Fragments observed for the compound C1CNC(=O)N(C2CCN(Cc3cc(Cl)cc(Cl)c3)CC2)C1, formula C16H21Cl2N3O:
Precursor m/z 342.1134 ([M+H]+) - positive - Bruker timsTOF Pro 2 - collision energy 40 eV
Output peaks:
m/z	相対強度 %
101.071	2
139.086	5
158.977	100
167.118	7
188.003	4
240.033	3
242.050	91
342.115	3
CCS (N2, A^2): 176.6
